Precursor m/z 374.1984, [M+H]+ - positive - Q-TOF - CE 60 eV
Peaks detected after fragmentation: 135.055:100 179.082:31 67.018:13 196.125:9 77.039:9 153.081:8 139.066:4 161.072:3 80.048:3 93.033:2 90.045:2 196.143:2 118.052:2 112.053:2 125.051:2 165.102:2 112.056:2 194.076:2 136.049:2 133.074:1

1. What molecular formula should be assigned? C19H24FN5O2
2. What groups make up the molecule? amide; aniline nitrogen; pyridine; pyrazole; aryl fluoride
3. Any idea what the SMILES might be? CC1Cc2c(C(=O)N3CCCN(c4cncc(F)c4)CC3)n[nH]c2C(C)O1
